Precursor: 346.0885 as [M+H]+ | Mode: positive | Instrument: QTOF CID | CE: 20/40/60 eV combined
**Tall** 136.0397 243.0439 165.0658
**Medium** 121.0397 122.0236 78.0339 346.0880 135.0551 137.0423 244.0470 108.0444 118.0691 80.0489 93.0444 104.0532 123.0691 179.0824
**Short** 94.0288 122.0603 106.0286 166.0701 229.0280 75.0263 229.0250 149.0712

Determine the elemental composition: C13H19N3O4S2. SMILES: COc1ncccc1C(=O)NCCS(=O)(=O)N1CCSCC1.
